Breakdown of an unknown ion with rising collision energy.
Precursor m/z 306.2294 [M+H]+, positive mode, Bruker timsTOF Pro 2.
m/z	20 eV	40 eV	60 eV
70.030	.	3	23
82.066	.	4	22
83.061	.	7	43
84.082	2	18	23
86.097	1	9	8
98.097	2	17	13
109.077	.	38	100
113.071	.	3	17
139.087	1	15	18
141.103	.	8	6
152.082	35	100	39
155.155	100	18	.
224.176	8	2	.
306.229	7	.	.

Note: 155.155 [C9H19N2+] is the top peak at low CE, replaced by 109.077 [C6H9N2+] once the energy is high.
Which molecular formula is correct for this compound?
C16H27N5O
Proposed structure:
Cc1cnn(CCNC(=O)N2CCN(C3CC3)CC(C)C2)c1
